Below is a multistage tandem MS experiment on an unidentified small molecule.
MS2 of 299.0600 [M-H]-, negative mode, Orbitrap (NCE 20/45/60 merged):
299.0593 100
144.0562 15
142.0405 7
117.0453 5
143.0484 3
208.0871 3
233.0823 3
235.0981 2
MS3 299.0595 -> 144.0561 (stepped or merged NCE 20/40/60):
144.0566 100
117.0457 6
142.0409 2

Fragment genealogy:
C14H11N4O2S- -(C6H5NO2S)-> C8H6N3-
Neutral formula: C14H12N4O2S. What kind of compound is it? Benzodiazines. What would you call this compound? sulfaquinoxaline. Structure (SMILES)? Nc1ccc(S(=O)(=O)Nc2cnc3ccccc3n2)cc1.
